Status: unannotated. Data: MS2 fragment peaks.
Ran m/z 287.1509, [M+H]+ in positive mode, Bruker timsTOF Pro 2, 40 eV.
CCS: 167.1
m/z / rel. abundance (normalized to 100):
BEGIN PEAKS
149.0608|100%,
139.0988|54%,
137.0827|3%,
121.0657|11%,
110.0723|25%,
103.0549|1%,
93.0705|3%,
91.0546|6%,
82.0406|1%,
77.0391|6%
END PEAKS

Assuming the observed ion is [M+H]+, M is 287.1509 - 1.0073 = 286.1436 Da.
Of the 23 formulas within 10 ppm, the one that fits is C15H18N4O2 (+2.3 ppm, RDBE 9).
What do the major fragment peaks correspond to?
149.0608 C9H9O2+, loss of C6H10N4
139.0988 C6H11N4+, loss of C9H8O2
121.0657 C8H9O+, loss of C7H10N4O
110.0723 C5H8N3+, loss of C10H11NO2
77.0391 C6H5+, loss of C9H14N4O2; phenyl
Assign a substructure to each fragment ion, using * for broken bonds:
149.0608 *C(=O)c1ccc(C)c(C)c1O
139.0988 *N1CCC(c2nnc[nH]2)C1
121.0657 *c1ccc(C)c(C)c1O
Spectrum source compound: Cc1ccc(C(=O)N2CCC(c3nnc[nH]3)C2)c(O)c1C, C15H18N4O2.
